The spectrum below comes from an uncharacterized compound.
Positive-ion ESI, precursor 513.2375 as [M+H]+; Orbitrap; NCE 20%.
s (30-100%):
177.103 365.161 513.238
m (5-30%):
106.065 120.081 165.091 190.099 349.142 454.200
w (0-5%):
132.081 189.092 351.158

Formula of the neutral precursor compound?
C29H31F3N2O3
Which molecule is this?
Almorexant
Best-matching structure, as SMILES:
CNC(=O)C(c1ccccc1)N1CCc2cc(OC)c(OC)cc2C1CCc1ccc(C(F)(F)F)cc1
